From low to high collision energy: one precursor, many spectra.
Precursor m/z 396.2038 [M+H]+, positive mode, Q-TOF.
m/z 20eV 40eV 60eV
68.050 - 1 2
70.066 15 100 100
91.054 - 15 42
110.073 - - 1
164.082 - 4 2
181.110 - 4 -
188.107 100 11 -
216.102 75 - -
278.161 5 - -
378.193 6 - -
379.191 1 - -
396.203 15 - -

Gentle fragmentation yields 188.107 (C12H14NO+) as the main ion, while stronger fragmentation makes 70.066 (C4H8N+) the main ion.
Fragments: 216.102 C13H14NO2+, 188.107 C12H14NO+, 91.054 C7H7+, 70.066 C4H8N+
Formula: C21H25N5O3
Smiles: Cn1cc(N2CCC(NC(=O)C3CCCN3C(=O)Cc3ccccc3)C2=O)cn1
Name: N-[1-(1-methyl-1H-pyrazol-4-yl)-2-oxopyrrolidin-3-yl]-1-(2-phenylacetyl)pyrrolidine-2-carboxamide
